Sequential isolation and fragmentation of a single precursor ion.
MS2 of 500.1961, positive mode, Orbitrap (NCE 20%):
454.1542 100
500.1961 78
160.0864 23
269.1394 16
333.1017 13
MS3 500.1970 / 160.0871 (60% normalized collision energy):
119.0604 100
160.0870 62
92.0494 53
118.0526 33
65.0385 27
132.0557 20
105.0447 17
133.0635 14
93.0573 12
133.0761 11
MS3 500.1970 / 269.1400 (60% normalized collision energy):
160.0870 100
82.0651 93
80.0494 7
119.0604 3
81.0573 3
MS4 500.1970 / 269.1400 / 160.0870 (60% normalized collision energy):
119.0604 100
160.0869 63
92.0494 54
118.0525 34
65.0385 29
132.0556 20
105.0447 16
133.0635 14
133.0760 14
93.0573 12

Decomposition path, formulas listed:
C24H30N5O5S+, minus C15H20N2O5S gives C9H10N3+
C24H30N5O5S+, minus C9H13NO4S gives C15H17N4O+, minus C6H7NO gives C9H10N3+
What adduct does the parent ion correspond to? [M+H]+
Determine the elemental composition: C24H29N5O5S
Translate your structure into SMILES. CCOC(=O)c1c(C)[nH]c(C)c1S(=O)(=O)N1CCC(C(=O)N2CCn3c2nc2ccccc23)CC1
